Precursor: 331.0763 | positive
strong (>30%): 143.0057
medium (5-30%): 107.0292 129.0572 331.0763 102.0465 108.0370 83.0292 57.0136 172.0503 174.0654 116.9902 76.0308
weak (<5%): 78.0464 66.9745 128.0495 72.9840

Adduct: [M+H]+
Neutral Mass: 330.0684
Candidate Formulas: C16H12ClFN4O (+2.0 ppm), C12H14N2O9 (-2.7 ppm), C11H20FO6PS (-3.6 ppm); 46 CHNOPSFCl formulas within 5 ppm
Formula: C16H12ClFN4O
Fragments: 143.0057 C7H5ClF+, 108.0370 C7H5F+, 107.0292 C7H4F+
Groups: amide, benzene ring, pyridine, pyrazole, aryl fluoride, aryl chloride
Smiles: O=C(NCc1ccc(F)c(Cl)c1)c1ccc(-n2cccn2)nc1
Instrument: Orbitrap ID-X, MSn scans merged into one pseudo-MS2
Collision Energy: NCE 20/40/45/60 merged
